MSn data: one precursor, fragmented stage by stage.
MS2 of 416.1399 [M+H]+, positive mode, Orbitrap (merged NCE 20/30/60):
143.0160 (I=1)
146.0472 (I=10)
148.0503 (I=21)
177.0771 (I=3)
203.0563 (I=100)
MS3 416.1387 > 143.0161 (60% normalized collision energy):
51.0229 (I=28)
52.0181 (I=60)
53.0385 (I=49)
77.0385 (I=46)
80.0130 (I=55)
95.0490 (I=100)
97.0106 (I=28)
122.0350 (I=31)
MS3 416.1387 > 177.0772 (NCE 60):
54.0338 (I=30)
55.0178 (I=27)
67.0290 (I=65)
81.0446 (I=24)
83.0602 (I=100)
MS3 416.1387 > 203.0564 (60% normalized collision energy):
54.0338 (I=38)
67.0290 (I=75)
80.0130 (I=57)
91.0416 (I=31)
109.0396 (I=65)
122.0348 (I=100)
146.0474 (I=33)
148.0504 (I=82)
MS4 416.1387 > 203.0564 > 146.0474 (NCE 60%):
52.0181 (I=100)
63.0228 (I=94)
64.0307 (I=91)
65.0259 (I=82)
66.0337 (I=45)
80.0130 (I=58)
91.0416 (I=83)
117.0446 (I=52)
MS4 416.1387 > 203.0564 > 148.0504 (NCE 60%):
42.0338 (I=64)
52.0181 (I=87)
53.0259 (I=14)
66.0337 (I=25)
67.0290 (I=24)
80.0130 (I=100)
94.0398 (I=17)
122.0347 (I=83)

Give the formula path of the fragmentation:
C19H22N5O4S+ -(C13H15N5O2)-> C6H7O2S+
C19H22N5O4S+ -(C11H13NO3S)-> C8H9N4O+
C19H22N5O4S+ -(C10H15NO2S)-> C9H7N4O2+ -(CHN2O)-> C8H6N2O+
C19H22N5O4S+ -(C10H15NO2S)-> C9H7N4O2+ -(C2HNO)-> C7H6N3O+
Question: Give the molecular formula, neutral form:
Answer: C19H21N5O4S
Question: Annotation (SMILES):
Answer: n1[nH]c(=O)ccc1-n1ncc(C(=O)NC(CC)CS(=O)(=O)c2ccccc2)c1C
